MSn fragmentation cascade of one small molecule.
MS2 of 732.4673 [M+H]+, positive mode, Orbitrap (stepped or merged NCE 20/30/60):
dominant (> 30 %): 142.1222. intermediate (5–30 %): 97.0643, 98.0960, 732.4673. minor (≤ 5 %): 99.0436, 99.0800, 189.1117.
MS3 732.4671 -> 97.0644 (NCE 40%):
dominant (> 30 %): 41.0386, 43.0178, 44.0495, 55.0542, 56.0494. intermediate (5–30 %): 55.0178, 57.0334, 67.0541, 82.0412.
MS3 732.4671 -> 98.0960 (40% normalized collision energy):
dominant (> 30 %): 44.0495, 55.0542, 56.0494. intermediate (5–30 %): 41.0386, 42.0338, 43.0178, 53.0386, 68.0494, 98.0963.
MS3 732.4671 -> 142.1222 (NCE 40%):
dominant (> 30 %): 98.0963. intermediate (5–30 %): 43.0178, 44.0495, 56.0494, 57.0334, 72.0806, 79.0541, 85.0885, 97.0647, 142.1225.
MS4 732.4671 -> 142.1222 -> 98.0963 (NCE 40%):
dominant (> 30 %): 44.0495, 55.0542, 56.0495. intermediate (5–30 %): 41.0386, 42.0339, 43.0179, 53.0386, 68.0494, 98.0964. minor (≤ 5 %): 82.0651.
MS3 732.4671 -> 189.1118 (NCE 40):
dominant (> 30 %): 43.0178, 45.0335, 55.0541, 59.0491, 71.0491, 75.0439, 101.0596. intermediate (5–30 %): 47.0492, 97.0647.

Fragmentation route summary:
C41H66NO10+ -(C35H57NO9)-> C6H9O+
C41H66NO10+ -(C35H54O10)-> C6H12N+
C41H66NO10+ -(C33H50O9)-> C8H16NO+ -(C2H4O)-> C6H12N+
C41H66NO10+ -(C32H49NO6)-> C9H17O4+
{"formula": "C41H65NO10", "class": "Organic oxygen compounds > Organooxygen compounds", "smiles": "CCC1CCCC(OC2CCC(N(C)C)C(C)O2)C(C)C(=O)C2=CC3C(C=CC4CC(OC5OC(C)C(OC)C(OC)C5OC)CC43)C2CC(=O)O1", "name": "Spinosyn A"}
